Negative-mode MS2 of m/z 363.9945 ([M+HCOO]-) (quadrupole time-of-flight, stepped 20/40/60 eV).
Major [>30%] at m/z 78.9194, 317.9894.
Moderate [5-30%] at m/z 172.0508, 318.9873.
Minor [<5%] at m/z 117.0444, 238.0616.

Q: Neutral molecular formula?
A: C13H10BrN3O2
Q: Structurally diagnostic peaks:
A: 78.9194 = bromide
Q: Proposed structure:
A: O=C(NCc1nc2ccccc2[nH]1)c1ccoc1Br
Q: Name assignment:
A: N-[(1H-1,3-benzodiazol-2-yl)methyl]-2-bromofuran-3-carboxamide
